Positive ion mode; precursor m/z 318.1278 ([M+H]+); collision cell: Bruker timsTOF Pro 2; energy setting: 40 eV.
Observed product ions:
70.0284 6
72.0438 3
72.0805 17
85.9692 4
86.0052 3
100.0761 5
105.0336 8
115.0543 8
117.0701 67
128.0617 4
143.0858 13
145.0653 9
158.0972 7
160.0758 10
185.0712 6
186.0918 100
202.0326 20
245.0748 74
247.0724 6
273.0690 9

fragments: 273.0690 C14H13N2O2S+; 245.0748 C13H13N2OS+; 202.0326 C11H8NOS+; 185.0712 C11H9N2O+; 72.0805 C4H10N+
neutral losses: C2H7N (dimethylamine or ethylamine) to 273.0690
formula: C16H19N3O2S
groups: amide, thioether, benzene ring, pyrimidine
smiles: Cc1c(-c2ccccc2)[nH]c(SC(C)C(=O)N(C)C)nc1=O
